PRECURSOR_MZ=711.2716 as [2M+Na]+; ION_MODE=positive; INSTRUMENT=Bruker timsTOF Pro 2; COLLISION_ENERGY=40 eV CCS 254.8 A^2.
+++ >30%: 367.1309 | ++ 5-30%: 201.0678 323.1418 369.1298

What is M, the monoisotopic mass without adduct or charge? 344.1406. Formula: C15H24N2O5S. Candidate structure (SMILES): CS(=O)(=O)N1CCC(CNC(=O)C2(C(=O)O)CC3(CCC3)C2)C1. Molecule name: 2-{[(1-methanesulfonylpyrrolidin-3-yl)methyl]carbamoyl}spiro[3.3]heptane-2-carboxylic acid.
